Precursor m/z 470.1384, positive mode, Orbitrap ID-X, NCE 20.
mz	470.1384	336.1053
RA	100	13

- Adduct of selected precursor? [M+Na]+
- From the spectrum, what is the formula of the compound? C21H26ClN5O2S
- Annotated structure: O=C(NCCCN1CCCC1=O)c1csc(N2CCN(c3ccc(Cl)cc3)CC2)n1
